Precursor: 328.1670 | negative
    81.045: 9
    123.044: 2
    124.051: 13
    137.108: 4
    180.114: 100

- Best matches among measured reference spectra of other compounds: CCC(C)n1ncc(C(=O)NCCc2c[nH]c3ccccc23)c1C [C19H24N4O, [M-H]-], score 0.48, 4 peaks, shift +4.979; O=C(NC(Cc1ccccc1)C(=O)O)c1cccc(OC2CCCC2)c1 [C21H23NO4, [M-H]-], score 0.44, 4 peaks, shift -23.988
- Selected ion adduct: [M-H]-
- exact_mass_neutral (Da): 329.1739
- Molecular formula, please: C18H23N3O3
- Major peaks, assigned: 180.114 C9H14N3O-, 137.108 C8H13N2-, 124.051 C5H6N3O-, 81.045 C4H5N2-
- Putative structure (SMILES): Cc1c(C(=O)NCC(C(=O)O)c2ccccc2)cnn1C(C)(C)C
- Instrument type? Bruker timsTOF Pro 2
- Collision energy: 40 eV
- Collision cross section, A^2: 263.7
